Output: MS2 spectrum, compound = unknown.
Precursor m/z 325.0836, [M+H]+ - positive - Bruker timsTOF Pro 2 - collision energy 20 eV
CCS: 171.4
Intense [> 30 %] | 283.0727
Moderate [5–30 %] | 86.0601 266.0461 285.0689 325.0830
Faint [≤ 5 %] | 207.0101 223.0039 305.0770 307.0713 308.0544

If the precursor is [M+H]+, then M = 325.0836 - 1.0073 = 324.0763 Da.
Tolerance 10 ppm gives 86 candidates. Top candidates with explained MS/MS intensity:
C15H17FN2OS2 -1.0 ppm, 99%
C9H16F4N2O4S -1.1 ppm, 99%
C12H15F3N2O3S +2.4 ppm, 100%
C8H14F2N8S2 +3.8 ppm, 99%
m/z 307.0713 unexplained by C8H14F2N8S2; explained by C12H15F3N2O3S as C12H14F3N2O2S+.
Chosen: C12H15F3N2O3S. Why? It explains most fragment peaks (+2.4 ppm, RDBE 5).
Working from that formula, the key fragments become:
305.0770 C12H15F2N2O3S+, loss of hydrogen fluoride (FH)
285.0689 C12H14FN2O3S+, loss of F2H2
283.0727 C10H14F3N2O2S+, loss of ketene (C2H2O)
266.0461 C10H11F3NO2S+, loss of C2H5NO
86.0601 C4H8NO+, loss of C8H8F3NO2S
Substructure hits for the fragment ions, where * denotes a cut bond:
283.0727 *NCCNS(=O)(=O)c1ccc(C)c(C(F)(F)F)c1
266.0461 *CCNS(=O)(=O)c1ccc(C)c(C(F)(F)F)c1
86.0601 *CCNC(C)=O
Assigned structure CC(=O)NCCNS(=O)(=O)c1ccc(C)c(C(F)(F)F)c1; molecular formula C12H15F3N2O3S.
